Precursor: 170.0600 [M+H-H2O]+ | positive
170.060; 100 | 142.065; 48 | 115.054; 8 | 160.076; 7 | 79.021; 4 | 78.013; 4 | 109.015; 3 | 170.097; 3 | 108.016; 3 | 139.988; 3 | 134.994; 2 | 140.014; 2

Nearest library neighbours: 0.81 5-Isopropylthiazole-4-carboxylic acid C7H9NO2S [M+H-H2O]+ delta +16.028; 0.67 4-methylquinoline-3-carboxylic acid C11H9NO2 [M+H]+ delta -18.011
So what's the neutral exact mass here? 187.0633
Formula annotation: C11H9NO2
What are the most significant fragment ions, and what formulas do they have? 142.065 C10H8N+
Which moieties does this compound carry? carboxylic acid; benzene ring; pyridine
Tentative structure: c1cc(C)nc2c(C(=O)O)cccc12
Which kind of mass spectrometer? Orbitrap ID-X
CE: NCE 20%
